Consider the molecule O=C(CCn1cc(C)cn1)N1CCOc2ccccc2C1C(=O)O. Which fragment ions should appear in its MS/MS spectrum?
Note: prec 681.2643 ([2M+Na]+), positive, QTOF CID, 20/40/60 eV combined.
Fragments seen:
352.1269, 100 | 177.0646, 19 | 148.0781, 3
